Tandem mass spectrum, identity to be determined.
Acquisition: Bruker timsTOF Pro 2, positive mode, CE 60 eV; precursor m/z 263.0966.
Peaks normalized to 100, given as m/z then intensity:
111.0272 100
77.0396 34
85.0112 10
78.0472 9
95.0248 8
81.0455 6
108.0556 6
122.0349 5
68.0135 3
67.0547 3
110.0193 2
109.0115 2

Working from [M+H]+: M = 263.0966 - 1.0073 = 262.0893 Da.
A 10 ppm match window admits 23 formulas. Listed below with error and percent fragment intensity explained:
C12H14N4OS +1.9 ppm, 100%
C9H15FN4O2S -2.5 ppm, 100%
C10H19N2O2PS -4.4 ppm, 100%
C11H19ClN2OS -5.1 ppm, 100%
C9H12F2N4O3 +6.0 ppm, 100%
On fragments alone C12H14N4OS and C9H12F2N4O3 are a draw. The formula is C12H14N4OS (+1.9 ppm, RDBE 8).
Major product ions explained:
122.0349 C5H4N3O+, loss of C7H11NS
111.0272 C6H7S+, loss of C6H8N4O
108.0556 C5H6N3+, loss of C7H9NOS
85.0112 C4H5S+, loss of C8H10N4O
81.0455 C4H5N2+, loss of C8H10N2OS
Fragment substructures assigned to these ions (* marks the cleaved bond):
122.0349 *C(=O)c1cncnc1N
111.0272 *C(C)c1cccs1
85.0112 *c1cccs1
81.0455 *c1cncnc1*
The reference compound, CC(c1cccs1)N(C)C(=O)c1cncnc1N, has the formula C12H14N4OS.
